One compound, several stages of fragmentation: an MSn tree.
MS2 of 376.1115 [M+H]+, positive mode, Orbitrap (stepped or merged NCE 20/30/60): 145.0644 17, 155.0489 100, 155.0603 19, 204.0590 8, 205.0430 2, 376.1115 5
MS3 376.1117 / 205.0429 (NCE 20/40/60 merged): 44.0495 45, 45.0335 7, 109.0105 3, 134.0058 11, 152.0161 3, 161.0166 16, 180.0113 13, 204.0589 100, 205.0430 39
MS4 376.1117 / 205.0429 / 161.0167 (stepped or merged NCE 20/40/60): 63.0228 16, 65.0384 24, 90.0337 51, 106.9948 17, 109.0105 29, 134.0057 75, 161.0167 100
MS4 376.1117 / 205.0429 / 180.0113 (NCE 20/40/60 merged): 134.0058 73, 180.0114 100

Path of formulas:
C21H18N3O2S+, minus C11H9NO gives C10H9N2OS+, minus C2H4O gives C8H5N2S+
Formula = C21H17N3O2S
Smiles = O=C(NCCNC(=O)c1cccc2ccccc12)c1nc2ccccc2s1
